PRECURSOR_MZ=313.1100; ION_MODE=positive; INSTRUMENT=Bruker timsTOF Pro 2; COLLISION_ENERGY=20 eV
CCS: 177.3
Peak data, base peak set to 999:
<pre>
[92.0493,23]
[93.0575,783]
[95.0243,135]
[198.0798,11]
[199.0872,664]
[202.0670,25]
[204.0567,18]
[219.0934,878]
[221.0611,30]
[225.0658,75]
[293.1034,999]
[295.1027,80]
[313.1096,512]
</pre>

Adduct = [M+H]+
Formula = C16H13FN4O2
Smiles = O=C(Nc1ccc(OCc2ccccn2)c(F)c1)c1cnc[nH]1
